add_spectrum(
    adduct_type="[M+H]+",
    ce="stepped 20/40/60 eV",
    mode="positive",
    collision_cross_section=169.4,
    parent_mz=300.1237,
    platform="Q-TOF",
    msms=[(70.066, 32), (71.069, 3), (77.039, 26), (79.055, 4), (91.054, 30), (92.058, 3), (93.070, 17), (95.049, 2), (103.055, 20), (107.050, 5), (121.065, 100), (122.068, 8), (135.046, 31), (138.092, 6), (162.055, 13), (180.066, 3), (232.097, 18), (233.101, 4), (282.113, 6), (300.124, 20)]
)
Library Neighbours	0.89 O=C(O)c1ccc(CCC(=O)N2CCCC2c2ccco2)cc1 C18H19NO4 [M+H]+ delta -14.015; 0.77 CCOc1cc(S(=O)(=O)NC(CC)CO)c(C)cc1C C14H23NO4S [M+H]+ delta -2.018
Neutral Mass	299.1158
Candidate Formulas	C17H17NO4 (+2.2 ppm), C11H18N5O3P (+5.7 ppm), C7H19Cl2N9 (+7.9 ppm), C11H22ClNO6 (+9.6 ppm); 33 CHNOPSFCl formulas within 10 ppm
Formula	C17H17NO4
Diagnostic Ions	91.054 = benzyl/tropylium; 77.039 = phenyl; 70.066 = pyrrolinium (proline/pyrrolidine immonium)
Smiles	O=C(O)c1cccc(CC(=O)N2CCCC2c2ccco2)c1
Name	3-{2-[2-(furan-2-yl)pyrrolidin-1-yl]-2-oxoethyl}benzoic acid
